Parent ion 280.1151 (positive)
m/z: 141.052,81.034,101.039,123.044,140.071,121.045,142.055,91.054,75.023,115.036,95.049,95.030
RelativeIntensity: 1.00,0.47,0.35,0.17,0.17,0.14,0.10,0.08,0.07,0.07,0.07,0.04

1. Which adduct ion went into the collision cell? [M+H]+
2. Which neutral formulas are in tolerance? C8H15F2N7S (+0.2 ppm), C10H21N3O2S2 (+1.1 ppm), C15H15F2NO2 (+2.6 ppm), C8H18N5O4P (-6.5 ppm); 22 CHNOPSFCl formulas within 10 ppm
3. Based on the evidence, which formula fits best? C15H15F2NO2
4. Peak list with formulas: 141.052 C8H7F2+, 140.071 C7H10NO2+, 123.044 C7H7O2+, 121.045 C8H6F+, 101.039 C8H5+, 91.054 C7H7+, 81.034 C5H5O+, 75.023 C6H3+
5. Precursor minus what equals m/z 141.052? C7H9NO2
6. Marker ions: 91.054 = benzyl/tropylium
7. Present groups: amide, benzene ring, furan, aryl fluoride
8. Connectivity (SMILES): CC(NC(=O)CCc1ccco1)c1ccc(F)c(F)c1
9. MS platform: Bruker timsTOF Pro 2
10. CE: 20/40/60 eV combined
11. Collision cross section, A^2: 163.3
